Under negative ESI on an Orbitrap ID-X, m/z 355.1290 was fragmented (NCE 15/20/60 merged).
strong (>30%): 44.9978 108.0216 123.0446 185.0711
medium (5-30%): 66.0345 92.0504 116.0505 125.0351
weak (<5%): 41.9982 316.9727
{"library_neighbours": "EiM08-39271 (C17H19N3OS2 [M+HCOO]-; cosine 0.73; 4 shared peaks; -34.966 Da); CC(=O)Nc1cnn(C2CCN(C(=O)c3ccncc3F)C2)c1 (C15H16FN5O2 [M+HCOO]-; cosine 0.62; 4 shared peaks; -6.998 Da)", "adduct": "[M+HCOO]-", "neutral_mass": "310.1317", "formula": "C18H18N2O3", "diagnostic_ions": "41.9982 = cyanate", "groups": "methoxy; urea; benzene ring; alkyne", "smiles": "COc1ccccc1OCC#CCNC(=O)Nc1ccccc1"}
